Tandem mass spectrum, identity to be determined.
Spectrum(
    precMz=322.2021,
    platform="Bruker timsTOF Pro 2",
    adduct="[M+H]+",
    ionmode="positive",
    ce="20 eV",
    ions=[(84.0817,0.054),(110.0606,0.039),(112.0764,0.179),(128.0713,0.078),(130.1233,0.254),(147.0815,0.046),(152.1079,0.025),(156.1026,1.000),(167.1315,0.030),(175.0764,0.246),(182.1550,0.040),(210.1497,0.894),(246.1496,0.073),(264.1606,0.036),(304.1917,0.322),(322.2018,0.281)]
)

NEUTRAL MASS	321.1940
PRECURSOR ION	C18H28NO4+
FRAGMENTS	304.1917 C18H26NO3+, 210.1497 C12H20NO2+, 156.1026 C8H14NO2+
NEUTRAL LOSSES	H2O (water) to 304.1917
FORMULA	C18H27NO4
SMILES	O(CC)CC1CCN(C(=O)C(Oc2ccccc2)C(C)(C)O)C1
